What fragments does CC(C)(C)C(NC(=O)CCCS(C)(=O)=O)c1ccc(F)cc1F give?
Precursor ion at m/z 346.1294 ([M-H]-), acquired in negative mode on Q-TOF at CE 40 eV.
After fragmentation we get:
- Intense, >30%: 93.002 [C2H5O2S-], 78.986 [CH3O2S-]
- Moderate, 5-30%: 220.114 [C13H15FNO-], 190.067 [C11H9FNO-], 146.028 [C5H8NO2S-], 77.978 [CH2O2S-], 63.963 [O2S-]
- Faint, <5%: 246.131, 205.090 [C9H17O3S-], 200.108 [C13H14NO-], 193.103 [C12H14FO-], 113.020 [C6H3F2-]
